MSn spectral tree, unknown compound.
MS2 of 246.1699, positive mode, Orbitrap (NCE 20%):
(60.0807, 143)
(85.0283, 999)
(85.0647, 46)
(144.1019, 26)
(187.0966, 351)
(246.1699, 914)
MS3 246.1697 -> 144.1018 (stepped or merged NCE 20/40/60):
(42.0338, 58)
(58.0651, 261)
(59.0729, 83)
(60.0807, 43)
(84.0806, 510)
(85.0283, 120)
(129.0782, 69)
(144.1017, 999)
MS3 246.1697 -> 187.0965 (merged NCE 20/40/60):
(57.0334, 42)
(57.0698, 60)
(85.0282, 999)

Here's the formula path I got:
C12H24NO4+ -(C5H10O2)-> C7H14NO2+
C12H24NO4+ -(C3H9N)-> C9H15O4+
Q: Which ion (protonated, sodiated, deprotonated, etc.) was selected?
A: [M]+
Q: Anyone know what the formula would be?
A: C12H24NO4+
Q: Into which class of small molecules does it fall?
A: Organic nitrogen compounds > Organonitrogen compounds > Quaternary ammonium salts
Q: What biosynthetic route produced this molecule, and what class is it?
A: Fatty acids; Fatty esters
Q: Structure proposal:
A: CC(C)CC(=O)OC(CC(=O)O)C[N+](C)(C)C
Q: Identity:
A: isovaleryl-l-carnitine
Q: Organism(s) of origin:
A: Panax ginseng
